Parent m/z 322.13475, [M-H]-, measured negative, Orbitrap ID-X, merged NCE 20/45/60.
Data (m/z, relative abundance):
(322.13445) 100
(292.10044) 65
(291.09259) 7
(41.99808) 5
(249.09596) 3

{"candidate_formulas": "C13H23ClFN3O3 (+2.6 ppm), C9H22ClN9S (+4.0 ppm), C19H18FN3O (-4.2 ppm), C13H26ClN3O2S (-4.3 ppm); 17 CHNOPSFCl formulas within 5 ppm", "formula": "C19H18FN3O", "neutral_losses": "CH5N (methylamine) to 291.09259", "diagnostic_ions": "41.99808 = cyanate", "smiles": "CNCc1ccc(-c2[nH]c3cc(F)cc4c3c2CCNC4=O)cc1", "name": "Rucaparib"}
